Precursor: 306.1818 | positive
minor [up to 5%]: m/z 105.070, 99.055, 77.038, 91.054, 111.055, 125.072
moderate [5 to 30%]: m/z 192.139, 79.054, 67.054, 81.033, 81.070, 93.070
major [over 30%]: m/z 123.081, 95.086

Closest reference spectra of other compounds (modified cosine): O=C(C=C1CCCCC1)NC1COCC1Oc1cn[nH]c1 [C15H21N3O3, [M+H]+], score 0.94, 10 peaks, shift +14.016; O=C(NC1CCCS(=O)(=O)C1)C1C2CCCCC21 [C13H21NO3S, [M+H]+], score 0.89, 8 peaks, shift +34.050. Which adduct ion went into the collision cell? [M+H]+. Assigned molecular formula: C16H23N3O3. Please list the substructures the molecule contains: amide, pyrazole. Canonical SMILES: Cn1cc(OC2COCC2NC(=O)C=C2CCCCC2)cn1. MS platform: Bruker timsTOF Pro 2. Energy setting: 40 eV. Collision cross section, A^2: 174.1.
